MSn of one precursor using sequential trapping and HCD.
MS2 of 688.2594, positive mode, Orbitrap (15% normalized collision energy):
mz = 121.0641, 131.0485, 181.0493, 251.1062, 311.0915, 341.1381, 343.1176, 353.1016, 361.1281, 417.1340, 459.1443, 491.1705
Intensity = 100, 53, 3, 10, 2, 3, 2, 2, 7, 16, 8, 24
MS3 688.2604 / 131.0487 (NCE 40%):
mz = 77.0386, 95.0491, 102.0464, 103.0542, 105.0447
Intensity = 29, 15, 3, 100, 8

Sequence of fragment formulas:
C34H42NO14+, minus C25H35NO13 gives C9H7O+
{"adduct": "[M+NH4]+", "formula": "C34H38O14", "smiles": "COC(=O)C1=COC(OC2OC(CO)C(O)C(O)C2O)C(=CCOC(=O)C=Cc2ccccc2)C1CC(=O)OCCc1ccc(O)cc1"}
